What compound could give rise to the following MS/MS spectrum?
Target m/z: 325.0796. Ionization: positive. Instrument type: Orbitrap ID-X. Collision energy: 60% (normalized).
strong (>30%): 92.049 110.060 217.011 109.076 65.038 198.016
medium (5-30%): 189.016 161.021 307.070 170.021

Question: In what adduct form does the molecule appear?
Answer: [M+H]+
Question: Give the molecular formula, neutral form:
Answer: C15H11F3N2O3
Question: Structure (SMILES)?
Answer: Cc1cccc(NC(=O)c2ccc(C(F)(F)F)cc2C(=O)O)n1
